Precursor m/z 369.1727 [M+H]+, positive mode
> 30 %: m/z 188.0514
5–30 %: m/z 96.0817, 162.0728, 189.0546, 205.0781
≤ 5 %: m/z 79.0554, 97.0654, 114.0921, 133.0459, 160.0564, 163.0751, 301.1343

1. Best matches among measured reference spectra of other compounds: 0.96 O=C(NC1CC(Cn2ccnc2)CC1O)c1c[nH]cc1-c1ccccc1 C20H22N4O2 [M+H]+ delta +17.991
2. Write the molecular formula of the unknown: C20H21FN4O2
3. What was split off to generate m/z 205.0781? C9H12N2O
4. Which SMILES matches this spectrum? O=C(NC1CC(Cn2ccnc2)CC1O)c1c[nH]cc1-c1ccc(F)cc1
5. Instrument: Bruker timsTOF Pro 2
6. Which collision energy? 40 eV
7. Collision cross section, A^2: 190.7
